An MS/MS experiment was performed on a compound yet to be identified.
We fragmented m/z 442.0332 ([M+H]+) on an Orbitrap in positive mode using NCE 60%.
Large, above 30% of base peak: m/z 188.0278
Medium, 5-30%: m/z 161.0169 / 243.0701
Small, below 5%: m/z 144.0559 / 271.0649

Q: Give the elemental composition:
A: C19H16BrN5OS
Q: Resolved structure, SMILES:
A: CCc1nnc2c(SCC(=O)Nc3ccccc3Br)nc3ccccc3n12
